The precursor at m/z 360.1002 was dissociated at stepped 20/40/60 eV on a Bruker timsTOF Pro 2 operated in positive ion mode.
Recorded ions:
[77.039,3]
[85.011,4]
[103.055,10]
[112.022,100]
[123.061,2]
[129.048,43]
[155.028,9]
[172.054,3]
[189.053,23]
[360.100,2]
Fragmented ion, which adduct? [M+H]+. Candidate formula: C15H16F3N3O2S. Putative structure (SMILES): Cc1cnc(CNC(=O)NC(C)c2ccc(OC(F)(F)F)cc2)s1.
